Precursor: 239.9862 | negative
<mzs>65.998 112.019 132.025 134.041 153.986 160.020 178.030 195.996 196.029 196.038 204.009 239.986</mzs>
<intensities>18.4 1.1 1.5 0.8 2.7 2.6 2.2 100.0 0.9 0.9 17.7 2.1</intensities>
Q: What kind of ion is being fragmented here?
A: [M-H]-
Q: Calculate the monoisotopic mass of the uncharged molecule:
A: 240.9942
Q: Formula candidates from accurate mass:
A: C5H6Cl2FN5O (+0.6 ppm), C10H5ClFNO3 (-3.0 ppm), C5H8ClN3O4S (+4.4 ppm); 11 CHNOPSFCl formulas within 5 ppm
Q: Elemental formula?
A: C10H5ClFNO3
Q: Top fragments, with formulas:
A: 204.009 C10H3FNO3-; 195.996 C9H4ClFNO-; 65.998 C3NO-
Q: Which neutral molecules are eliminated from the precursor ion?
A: ClH (hydrogen chloride) to 204.009, CO2 (carbon dioxide) to 195.996
Q: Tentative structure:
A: c1cc(-c2oncc2C(=O)O)c(Cl)cc1F
Q: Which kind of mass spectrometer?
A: Orbitrap ID-X
Q: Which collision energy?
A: stepped or merged NCE 15/20/60
